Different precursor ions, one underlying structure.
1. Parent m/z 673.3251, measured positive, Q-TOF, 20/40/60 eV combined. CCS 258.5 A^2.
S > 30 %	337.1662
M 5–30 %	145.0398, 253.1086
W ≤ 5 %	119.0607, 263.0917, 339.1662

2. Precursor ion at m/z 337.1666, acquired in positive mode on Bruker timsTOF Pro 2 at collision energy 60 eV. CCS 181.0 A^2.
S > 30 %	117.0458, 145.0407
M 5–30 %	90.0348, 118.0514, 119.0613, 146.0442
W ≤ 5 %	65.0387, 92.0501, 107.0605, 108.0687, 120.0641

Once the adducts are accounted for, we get 336.1589 from 673.3251 as [2M+H]+, 336.1593 from 337.1666 as [M+H]+.
Formula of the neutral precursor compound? C19H20N4O2
Q: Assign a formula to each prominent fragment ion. from the [2M+H]+ precursor, 337.1662 C19H21N4O2+, 263.0917 C15H11N4O+, 253.1086 C14H13N4O+, 145.0398 C8H5N2O+
Structural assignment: CC(C)(C)C(=O)Nc1ccc(NC(=O)c2ccc3[nH]cnc3c2)cc1
Best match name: N-[4-(2,2-dimethylpropanamido)phenyl]-1H-1,3-benzodiazole-5-carboxamide
